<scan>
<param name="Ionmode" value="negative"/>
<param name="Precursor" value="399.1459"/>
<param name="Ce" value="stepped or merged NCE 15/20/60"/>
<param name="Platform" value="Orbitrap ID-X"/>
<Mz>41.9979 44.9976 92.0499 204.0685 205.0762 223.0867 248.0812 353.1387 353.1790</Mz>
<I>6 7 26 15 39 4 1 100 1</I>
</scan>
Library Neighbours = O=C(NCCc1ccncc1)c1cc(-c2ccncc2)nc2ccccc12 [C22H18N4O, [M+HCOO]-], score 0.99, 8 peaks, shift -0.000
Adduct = [M+HCOO]-
Formula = C22H18N4O
Diagnostic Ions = 41.9979 = cyanate
Smiles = C(CNC(=O)c1cc(-c2ccccn2)nc2ccccc12)c1ccncc1
